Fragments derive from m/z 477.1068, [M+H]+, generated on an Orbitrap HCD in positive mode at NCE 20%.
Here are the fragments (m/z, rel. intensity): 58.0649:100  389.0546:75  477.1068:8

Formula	C18H22F2N4O5S2
Smiles	CC(Oc1cc(NS(=O)(=O)N2CCC2)nc(SCc2cccc(F)c2F)n1)C(O)CO
